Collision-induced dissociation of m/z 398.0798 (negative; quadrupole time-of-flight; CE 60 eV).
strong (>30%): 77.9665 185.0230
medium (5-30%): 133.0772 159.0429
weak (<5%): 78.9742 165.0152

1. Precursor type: [M-H]-
2. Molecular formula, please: C17H16F3N3O3S
3. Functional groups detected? amide, aniline nitrogen, sulfonamide, benzene ring, trifluoromethyl
4. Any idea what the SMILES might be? NS(=O)(=O)N1CCc2ccc(NC(=O)Cc3cccc(C(F)(F)F)c3)cc21
